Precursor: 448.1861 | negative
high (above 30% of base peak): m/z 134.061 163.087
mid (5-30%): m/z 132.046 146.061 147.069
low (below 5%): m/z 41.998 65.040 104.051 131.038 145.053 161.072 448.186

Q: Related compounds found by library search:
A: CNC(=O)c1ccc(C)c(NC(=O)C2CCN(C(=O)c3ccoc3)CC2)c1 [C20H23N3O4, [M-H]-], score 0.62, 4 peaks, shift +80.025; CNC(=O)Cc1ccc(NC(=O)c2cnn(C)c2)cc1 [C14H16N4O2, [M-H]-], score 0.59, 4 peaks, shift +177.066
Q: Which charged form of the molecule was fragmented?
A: [M-H]-
Q: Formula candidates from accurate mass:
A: C23H26F3N3O3 (+1.7 ppm), C15H33F2N5O4S2 (-1.8 ppm), C17H29ClFN7O4 (-4.4 ppm), C24H33FNO2PS (-4.4 ppm); 86 CHNOPSFCl formulas within 5 ppm
Q: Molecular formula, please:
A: C23H26F3N3O3
Q: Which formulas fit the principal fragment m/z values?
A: 163.087 C9H11N2O-, 147.069 C9H9NO-, 134.061 C8H8NO-
Q: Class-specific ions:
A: 41.998 = cyanate
Q: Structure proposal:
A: O=C(NCc1cc2c([nH]c1=O)CCC2)NC(c1cccc(C(F)(F)F)c1)C1CCOCC1
Q: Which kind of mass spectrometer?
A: Orbitrap ID-X, MSn scans merged into one pseudo-MS2
Q: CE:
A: merged NCE 20/30/40/60
